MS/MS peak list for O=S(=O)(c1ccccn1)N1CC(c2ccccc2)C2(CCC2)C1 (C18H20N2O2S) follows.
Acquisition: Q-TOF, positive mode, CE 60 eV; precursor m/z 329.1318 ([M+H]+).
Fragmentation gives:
77.0389 4 / 78.0341 100 / 80.0499 4 / 91.0545 33 / 107.0607 6 / 115.0547 10 / 117.0701 5 / 127.0547 8 / 128.0626 21 / 129.0701 15 / 141.0709 4 / 144.0814 4
